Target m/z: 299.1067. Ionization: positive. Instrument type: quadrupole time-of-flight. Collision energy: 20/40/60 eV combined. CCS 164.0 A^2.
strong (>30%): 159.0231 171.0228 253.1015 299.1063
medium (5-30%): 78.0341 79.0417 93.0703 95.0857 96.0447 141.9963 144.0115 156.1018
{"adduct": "[M+H]+", "neutral_mass": "298.0987", "precursor_ion": "C13H19N2O4S+", "fragments": "253.1015 C12H17N2O2S+; 171.0228 C6H7N2O2S+; 95.0857 C7H11+; 79.0417 C5H5N+; 78.0341 C5H4N+", "formula": "C13H18N2O4S", "rdbe": "6", "smiles": "O=C(O)C1CCC(CNS(=O)(=O)c2cccnc2)CC1"}
